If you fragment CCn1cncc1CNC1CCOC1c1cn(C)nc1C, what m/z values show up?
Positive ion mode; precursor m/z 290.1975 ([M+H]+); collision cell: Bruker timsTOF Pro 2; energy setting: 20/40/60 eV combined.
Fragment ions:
- large (above 30% of base peak): 97.0762 290.1979
- medium (5-30%): 69.0449 109.0763
- small (below 5%): 81.0448 82.0525 194.1289 205.1451
